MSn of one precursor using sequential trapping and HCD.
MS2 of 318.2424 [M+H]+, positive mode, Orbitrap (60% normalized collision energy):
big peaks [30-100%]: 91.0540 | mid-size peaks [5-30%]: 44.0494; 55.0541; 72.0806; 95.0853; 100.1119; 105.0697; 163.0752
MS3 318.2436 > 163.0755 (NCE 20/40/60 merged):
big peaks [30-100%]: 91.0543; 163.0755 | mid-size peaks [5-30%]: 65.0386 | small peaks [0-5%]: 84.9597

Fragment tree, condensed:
C20H32NO2+ -(C10H21N)-> C10H11O2+
1. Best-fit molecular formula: C20H31NO2
2. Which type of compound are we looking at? Benzenoids > Benzene and substituted derivatives
3. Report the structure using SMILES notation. CCN(CC)CCOC(=O)C(c1ccccc1)C1CCCCC1
4. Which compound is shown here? drofenine
